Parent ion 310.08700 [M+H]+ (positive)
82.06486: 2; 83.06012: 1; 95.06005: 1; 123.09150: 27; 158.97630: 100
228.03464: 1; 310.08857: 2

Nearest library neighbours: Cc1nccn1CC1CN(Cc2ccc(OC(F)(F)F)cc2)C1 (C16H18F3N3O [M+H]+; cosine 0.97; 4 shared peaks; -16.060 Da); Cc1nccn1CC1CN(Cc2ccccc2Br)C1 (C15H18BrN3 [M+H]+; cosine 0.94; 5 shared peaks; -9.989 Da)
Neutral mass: 309.0800
Molecular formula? C15H17Cl2N3
Write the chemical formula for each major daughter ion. 158.97630 C7H5Cl2+, 123.09150 C7H11N2+
Annotated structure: Cc1nccn1CC1CN(Cc2ccc(Cl)cc2Cl)C1
Instrument: Orbitrap ID-X
CE: NCE 45
